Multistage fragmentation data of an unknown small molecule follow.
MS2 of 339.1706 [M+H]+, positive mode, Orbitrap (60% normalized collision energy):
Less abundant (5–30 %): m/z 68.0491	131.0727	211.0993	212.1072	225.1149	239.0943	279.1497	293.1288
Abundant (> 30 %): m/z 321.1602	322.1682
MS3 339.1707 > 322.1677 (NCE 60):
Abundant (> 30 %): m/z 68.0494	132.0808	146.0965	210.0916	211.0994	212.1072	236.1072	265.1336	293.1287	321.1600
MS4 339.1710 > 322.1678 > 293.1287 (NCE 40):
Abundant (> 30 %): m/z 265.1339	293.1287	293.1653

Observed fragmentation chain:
C20H23N2O3+ -(HO)-> C20H22N2O2+ -(C2H5)-> C18H17N2O2+
FORMULA	C20H22N2O3
SMILES	COc1ccc2c(c1)N1C(=O)CC34C=CC[N+]5([O-])CCC2C(CC3)C145
